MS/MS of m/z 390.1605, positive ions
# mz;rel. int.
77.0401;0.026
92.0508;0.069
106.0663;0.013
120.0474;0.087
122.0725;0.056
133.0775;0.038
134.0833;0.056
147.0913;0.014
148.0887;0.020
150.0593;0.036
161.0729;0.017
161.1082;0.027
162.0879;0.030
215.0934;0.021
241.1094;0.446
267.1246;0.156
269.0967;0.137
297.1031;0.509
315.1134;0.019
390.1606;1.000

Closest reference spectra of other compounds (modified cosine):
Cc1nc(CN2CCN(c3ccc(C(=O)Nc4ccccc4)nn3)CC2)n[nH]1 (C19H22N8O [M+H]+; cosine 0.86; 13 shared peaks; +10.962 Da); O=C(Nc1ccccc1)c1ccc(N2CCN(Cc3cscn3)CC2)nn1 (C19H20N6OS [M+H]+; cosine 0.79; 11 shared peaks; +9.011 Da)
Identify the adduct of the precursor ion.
[M+H]+
Neutral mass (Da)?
389.1522
Candidate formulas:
C26H19N3O (+1.1 ppm), C18H23N5O3S (+2.7 ppm), C12H26Cl2FN7O2 (+6.0 ppm), C15H25Cl2N7O (+8.9 ppm); 101 CHNOPSFCl formulas within 10 ppm
What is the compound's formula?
C18H23N5O3S
Any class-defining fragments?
77.0401 = phenyl
SMILES:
CS(=O)(=O)CCN1CCN(c2ccc(C(=O)Nc3ccccc3)nn2)CC1
Instrument:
Bruker timsTOF Pro 2
CE:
stepped 20/40/60 eV
CCS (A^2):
193.0
